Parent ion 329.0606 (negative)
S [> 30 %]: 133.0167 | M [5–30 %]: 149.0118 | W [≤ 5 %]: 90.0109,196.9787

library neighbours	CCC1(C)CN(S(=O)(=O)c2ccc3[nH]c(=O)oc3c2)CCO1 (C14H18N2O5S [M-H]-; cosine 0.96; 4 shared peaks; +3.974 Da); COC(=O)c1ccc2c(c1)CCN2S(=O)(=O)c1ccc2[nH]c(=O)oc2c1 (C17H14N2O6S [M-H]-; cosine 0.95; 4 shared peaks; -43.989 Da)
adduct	[M-H]-
formula	C16H14N2O4S
precursor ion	C16H13N2O4S-
fragments	133.0167 C7H3NO2-
groups	aniline nitrogen; sulfonamide; benzene ring
smiles	CC1CN(S(=O)(=O)c2ccc3[nH]c(=O)oc3c2)c2ccccc21
instrument	Bruker timsTOF Pro 2
collision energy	40 eV
ccs	256.2
